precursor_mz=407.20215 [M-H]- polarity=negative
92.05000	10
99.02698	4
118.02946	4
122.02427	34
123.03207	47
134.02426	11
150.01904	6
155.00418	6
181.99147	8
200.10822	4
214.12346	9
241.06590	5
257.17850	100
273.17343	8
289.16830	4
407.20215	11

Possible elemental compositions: C18H31ClF2N4O2 (-2.3 ppm), C21H32N2O4S (+2.8 ppm), C19H29FN6OS (-3.3 ppm), C11H30F2N8O4S (+3.8 ppm); 47 CHNOPSFCl formulas within 5 ppm. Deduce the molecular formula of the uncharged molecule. C21H32N2O4S. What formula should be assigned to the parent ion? C21H31N2O4S-. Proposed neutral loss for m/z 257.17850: C4H8NO3S. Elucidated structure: CCCCC1CCC(C(=O)Nc2ccc(S(=O)(=O)N3CCOCC3)cc2)CC1. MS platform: Orbitrap ID-X. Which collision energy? 60% (normalized).
